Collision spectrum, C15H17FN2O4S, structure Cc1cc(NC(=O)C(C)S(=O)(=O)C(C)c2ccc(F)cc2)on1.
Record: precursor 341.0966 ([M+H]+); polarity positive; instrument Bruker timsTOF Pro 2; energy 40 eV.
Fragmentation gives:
tall: 84.045 [C4H6NO+] 103.055 [C8H7+] 123.061 [C8H8F+]
medium: 83.061 [C4H7N2+] 98.048 [C4H6N2O+] 99.056 [C4H7N2O+] 110.061 155.083
Collision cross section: 169.5
